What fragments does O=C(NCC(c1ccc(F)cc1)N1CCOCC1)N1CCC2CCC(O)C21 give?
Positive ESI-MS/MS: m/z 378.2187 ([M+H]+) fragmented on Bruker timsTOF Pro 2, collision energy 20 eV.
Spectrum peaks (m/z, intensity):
strong (>30%): 291.1510 [C16H20FN2O2+] 378.2193 [C20H29FN3O3+]
medium (5-30%): 154.0870
weak (<5%): 251.1191 [C13H16FN2O2+]
Ion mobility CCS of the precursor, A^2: 191.0
